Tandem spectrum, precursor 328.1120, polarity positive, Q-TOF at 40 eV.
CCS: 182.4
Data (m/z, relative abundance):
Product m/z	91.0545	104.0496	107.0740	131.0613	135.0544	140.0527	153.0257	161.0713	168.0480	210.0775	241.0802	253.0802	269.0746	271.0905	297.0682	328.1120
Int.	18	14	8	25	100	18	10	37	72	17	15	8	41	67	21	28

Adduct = [M+H]+
Formula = C17H17N3O2S
Smiles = c1c(C(=O)NC)cccc1-c1nc2sc(C)c(CC)c2c(=O)[nH]1
